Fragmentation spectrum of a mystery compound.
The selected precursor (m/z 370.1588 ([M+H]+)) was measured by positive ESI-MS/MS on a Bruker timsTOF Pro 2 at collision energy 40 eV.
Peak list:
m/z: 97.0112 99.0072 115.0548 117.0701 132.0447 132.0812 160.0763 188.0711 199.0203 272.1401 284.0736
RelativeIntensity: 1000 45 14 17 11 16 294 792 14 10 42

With [M+H]+ as the ion type, we get M = 370.1588 - 1.0073 = 369.1515.
Searched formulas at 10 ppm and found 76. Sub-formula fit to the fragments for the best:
C11H25FN7O2PS +0.9 ppm, 100%
C20H23N3O2S +1.2 ppm, 100%
C12H19N9O5 +1.6 ppm, 100%
C10H21F2N9O2S +2.2 ppm, 99%
C17H21F2N3O4 +4.1 ppm, 100%
Peak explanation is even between C20H23N3O2S and C12H19N9O5. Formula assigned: C20H23N3O2S (+1.2 ppm, RDBE 11).
MS2 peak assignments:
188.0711 C11H10NO2+, loss of C9H14N2S
160.0763 C10H10NO+, loss of C10H14N2OS
97.0112 C5H5S+, loss of C15H19N3O2
The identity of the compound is C(c1ccsc1)N1CCN(C(=O)c2cccc(N3CCCC3=O)c2)CC1, formula C20H23N3O2S.
